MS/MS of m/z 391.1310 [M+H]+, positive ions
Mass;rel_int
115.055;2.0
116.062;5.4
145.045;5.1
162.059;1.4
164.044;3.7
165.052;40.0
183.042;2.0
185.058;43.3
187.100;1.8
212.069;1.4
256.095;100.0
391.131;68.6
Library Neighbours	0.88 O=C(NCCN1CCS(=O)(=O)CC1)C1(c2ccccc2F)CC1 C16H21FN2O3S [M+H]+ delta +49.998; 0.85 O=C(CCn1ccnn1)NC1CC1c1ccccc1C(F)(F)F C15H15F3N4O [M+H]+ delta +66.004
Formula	C17H21F3N2O3S
Fragments	185.058 C10H8F3+, 145.045 C10H6F+, 116.062 C9H8+
Smiles	O=C(NCCN1CCS(=O)(=O)CC1)C1(c2ccc(C(F)(F)F)cc2)CC1
Instrument	Bruker timsTOF Pro 2
Collision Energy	20/40/60 eV combined
Ccs	196.0
